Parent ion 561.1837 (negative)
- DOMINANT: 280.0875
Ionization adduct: [2M-H]-. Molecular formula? C11H15N5O2S. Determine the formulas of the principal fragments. 280.0875 C11H14N5O2S-. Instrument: Bruker timsTOF Pro 2. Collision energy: 20 eV. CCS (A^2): 230.3.
